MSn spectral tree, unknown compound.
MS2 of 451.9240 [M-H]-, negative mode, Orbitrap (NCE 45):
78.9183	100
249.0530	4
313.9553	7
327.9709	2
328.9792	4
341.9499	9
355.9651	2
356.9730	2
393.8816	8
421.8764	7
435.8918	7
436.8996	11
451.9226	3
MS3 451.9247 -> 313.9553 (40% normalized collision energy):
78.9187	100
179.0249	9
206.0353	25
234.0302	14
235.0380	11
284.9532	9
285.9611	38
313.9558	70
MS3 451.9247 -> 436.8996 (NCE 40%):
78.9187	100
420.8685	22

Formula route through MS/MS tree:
C16H12Br2N3O3- -(CH3)-> C15H9Br2N3O3-
Formula	C16H13Br2N3O3
Class	Diazanaphthalenes / Benzodiazines
Smiles	COc1cc2ncnc(Nc3cc(Br)c(O)c(Br)c3)c2cc1OC
Name	WHI-P97
